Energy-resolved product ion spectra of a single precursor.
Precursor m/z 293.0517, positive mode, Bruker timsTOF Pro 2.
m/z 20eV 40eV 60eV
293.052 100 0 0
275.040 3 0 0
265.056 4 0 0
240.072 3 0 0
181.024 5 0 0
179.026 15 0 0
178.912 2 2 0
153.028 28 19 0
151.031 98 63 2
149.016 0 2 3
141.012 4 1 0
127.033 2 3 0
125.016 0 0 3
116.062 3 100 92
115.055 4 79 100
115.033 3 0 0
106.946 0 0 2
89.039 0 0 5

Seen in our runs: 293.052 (C14H14ClN2OS+) tops the low-energy scan, 115.055 (C9H7+) tops the high-energy scan.
{"adduct": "[M+H]+", "formula": "C14H13ClN2OS", "smiles": "Cc1csc(NC(=O)C2(c3ccc(Cl)cc3)CC2)n1"}
